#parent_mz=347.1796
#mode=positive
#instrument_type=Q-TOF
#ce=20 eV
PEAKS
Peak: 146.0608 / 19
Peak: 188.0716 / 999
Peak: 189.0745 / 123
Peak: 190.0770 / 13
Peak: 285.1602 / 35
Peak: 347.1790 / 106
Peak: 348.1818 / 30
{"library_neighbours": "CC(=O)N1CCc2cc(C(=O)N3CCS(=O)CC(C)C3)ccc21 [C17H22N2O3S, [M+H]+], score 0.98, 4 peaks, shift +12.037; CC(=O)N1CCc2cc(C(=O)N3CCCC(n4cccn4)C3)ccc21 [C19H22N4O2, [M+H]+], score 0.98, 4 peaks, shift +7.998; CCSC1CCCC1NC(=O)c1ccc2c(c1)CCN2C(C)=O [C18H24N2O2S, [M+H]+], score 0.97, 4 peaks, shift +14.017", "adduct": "[M+H]+", "candidate_formulas": "C19H26N2O2S (+2.4 ppm), C11H23ClN10O (-6.2 ppm), C20H27O3P (+7.3 ppm), C24H26S (-9.2 ppm); 56 CHNOPSFCl formulas within 10 ppm", "formula": "C19H26N2O2S", "fragments": "285.1602 C17H21N2O2+; 188.0716 C11H10NO2+", "smiles": "CCSC1CCCCN(C(=O)c2ccc3c(c2)CCN3C(C)=O)C1", "name": "1-{5-[3-(ethylsulfanyl)azepane-1-carbonyl]-2,3-dihydro-1H-indol-1-yl}ethan-1-one"}
